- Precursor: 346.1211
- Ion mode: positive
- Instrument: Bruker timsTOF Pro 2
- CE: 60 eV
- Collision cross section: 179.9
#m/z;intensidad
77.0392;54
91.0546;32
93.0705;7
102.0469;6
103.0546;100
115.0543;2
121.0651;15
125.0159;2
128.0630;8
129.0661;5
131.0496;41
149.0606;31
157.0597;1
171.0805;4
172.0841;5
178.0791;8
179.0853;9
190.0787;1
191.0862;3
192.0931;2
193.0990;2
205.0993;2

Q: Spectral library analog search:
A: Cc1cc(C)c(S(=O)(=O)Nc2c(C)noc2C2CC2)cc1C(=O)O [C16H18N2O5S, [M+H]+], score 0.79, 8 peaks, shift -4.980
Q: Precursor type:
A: [M+H]+
Q: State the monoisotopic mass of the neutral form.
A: 345.1132
Q: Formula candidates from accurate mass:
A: C19H20ClNO3 (+1.9 ppm), C13H21ClN5O2P (+4.9 ppm), C12H17ClFN7O2 (+6.4 ppm); 76 CHNOPSFCl formulas within 10 ppm
Q: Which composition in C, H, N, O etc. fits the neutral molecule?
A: C19H20ClNO3
Q: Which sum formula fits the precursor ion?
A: C19H21ClNO3+
Q: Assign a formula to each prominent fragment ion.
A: 149.0606 C9H9O2+; 131.0496 C9H7O+; 128.0630 C10H8+; 121.0651 C8H9O+; 103.0546 C8H7+; 93.0705 C7H9+; 91.0546 C7H7+; 77.0392 C6H5+
Q: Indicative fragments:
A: 91.0546 = benzyl/tropylium, 77.0392 = phenyl
Q: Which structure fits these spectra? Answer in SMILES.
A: Cc1ccc(C(=O)N2CCOC(c3ccccc3Cl)C2)cc1CO
